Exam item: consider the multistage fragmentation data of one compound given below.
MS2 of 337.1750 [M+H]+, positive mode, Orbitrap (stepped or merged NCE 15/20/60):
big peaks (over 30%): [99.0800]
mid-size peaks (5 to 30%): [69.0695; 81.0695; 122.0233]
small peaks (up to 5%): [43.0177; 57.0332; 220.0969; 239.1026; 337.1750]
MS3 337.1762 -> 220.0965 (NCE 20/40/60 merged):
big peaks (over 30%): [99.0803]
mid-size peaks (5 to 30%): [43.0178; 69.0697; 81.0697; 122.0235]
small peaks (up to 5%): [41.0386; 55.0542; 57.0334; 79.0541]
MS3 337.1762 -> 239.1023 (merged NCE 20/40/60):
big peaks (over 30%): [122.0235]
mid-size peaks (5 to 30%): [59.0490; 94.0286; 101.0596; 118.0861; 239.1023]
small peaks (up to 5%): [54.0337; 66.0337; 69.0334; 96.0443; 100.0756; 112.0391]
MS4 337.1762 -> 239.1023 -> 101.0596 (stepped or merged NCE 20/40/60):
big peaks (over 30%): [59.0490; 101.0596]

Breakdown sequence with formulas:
C17H25N2O5+ -(C5H11NO2)-> C12H14NO3+
C17H25N2O5+ -(C6H10O)-> C11H15N2O4+ -(C6H6N2O2)-> C5H9O2+
Question: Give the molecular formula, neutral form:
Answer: C17H24N2O5
Question: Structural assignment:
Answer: COC(=O)CCCNC(=O)c1ccc(OCC2CCOCC2)nc1
